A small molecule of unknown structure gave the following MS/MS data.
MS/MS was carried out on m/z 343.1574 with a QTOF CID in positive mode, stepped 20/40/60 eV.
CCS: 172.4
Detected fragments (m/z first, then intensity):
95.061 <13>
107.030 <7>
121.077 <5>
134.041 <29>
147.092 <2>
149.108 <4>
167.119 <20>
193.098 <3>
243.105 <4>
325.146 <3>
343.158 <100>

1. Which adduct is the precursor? [M+H]+
2. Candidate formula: C18H19FN4O2
3. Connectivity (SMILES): Cn1cc(C2OCCCC2C(=O)NCc2ccc(C#N)c(F)c2)cn1
